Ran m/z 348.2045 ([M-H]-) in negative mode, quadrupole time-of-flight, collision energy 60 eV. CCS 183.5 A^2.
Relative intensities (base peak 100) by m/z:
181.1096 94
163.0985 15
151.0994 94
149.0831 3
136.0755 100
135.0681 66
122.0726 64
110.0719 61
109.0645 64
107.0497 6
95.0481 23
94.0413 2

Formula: C17H27N5O3
Groups: amide, piperidine, morpholine
Smiles: CCc1n[nH]c(C2CN(C(=O)CC3CCCCN3C(C)=O)CCO2)n1
